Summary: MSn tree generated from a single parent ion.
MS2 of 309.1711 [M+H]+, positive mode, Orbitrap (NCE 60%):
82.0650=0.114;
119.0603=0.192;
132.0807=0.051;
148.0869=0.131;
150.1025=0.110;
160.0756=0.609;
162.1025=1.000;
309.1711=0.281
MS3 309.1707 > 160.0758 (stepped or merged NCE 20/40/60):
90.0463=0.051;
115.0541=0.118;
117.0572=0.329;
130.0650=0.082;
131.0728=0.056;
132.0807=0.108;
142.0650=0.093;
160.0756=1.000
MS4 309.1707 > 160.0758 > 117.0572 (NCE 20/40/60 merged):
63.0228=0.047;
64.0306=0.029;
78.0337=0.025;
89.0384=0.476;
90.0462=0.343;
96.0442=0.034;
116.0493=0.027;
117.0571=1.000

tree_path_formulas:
C18H21N4O+ -(C8H11N3)-> C10H10NO+ -(C2H3O)-> C8H7N+
{"formula": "C18H20N4O", "smiles": "O=c1cccc2n1CC1CC2CN(c2ccnc(C3CC3)n2)C1"}
